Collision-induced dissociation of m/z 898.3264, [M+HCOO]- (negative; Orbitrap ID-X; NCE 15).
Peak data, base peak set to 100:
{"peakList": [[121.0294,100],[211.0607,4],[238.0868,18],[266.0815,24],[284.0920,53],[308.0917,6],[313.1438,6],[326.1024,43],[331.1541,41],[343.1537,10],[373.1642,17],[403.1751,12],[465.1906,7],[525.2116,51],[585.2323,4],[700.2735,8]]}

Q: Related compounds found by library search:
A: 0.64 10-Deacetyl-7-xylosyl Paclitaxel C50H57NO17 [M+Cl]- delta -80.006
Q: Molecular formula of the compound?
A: C47H51NO14
Q: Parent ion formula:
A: C48H52NO16-
Q: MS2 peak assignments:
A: 525.2116 C29H33O9-; 284.0920 C16H14NO4-; 121.0294 C7H5O2-
